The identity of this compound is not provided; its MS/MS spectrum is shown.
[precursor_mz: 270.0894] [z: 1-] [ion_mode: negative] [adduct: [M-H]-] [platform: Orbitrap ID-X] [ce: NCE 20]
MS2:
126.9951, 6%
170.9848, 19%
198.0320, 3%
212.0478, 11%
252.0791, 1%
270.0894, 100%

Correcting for [M-H]-, the parent compound comes out at 270.0894 + 1.0073 = 271.0967 Da.
Formula: C13H18ClNO3, -3.1 ppm, RDBE 5 (one of 11 candidates at 5 ppm).
Major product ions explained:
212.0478 C10H11ClNO2-, loss of C3H6O
126.9951 C6H4ClO-, loss of C7H13NO2
Annotation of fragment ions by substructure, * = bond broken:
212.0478 *CN(CC)C(=O)c1cc(Cl)ccc1O
126.9951 *c1cc(Cl)ccc1O
Formula C13H18ClNO3 - structure CCN(CC(C)(C)O)C(=O)c1cc(Cl)ccc1O.
